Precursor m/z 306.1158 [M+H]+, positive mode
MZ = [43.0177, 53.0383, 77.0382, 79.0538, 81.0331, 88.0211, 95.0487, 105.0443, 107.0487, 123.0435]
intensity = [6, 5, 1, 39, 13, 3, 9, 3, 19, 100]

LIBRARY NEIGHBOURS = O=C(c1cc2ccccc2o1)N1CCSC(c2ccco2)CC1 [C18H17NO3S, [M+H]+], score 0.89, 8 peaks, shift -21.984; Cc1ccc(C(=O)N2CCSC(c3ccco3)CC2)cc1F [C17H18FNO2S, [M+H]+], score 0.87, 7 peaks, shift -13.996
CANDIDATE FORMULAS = C16H19NO3S (-0.1 ppm), C10H18F3NO6 (-0.3 ppm), C14H21F2NS2 (+0.6 ppm), C13H17F2NO5 (+3.4 ppm); 21 CHNOPSFCl formulas within 5 ppm
FORMULA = C16H19NO3S
FRAGMENTS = 123.0435 C7H7O2+, 107.0487 C7H7O+, 95.0487 C6H7O+, 81.0331 C5H5O+, 79.0538 C6H7+
SMILES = Cc1cc(C(=O)N2CCSC(c3ccco3)CC2)c(C)o1
INSTRUMENT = Orbitrap ID-X
COLLISION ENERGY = NCE 60
